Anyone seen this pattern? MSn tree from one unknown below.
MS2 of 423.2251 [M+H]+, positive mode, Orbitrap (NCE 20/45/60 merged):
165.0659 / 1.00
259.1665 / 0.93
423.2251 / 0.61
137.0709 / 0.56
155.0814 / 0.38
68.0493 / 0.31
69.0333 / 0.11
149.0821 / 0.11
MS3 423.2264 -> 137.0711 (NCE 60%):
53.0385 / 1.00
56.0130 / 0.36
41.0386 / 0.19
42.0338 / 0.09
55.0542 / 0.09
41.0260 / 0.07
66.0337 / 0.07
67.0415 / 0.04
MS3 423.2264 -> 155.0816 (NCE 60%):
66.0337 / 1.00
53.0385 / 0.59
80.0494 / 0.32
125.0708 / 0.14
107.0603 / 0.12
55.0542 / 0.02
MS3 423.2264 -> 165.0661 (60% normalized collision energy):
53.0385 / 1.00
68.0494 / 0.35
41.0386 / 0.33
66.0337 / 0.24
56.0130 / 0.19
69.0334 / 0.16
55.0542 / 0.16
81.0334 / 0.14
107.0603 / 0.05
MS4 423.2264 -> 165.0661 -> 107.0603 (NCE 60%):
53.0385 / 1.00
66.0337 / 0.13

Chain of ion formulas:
C21H27N8O2+ -(C14H18N6O)-> C7H9N2O+
C21H27N8O2+ -(C13H18N6)-> C8H9N2O2+ -(C2H2O2)-> C6H7N2+
FORMULA	C21H26N8O2
SMILES	CCc1nnc2ccc(N3CC4CN(C(=O)Cn5cnc(C)c(C)c5=O)CC4C3)nn12
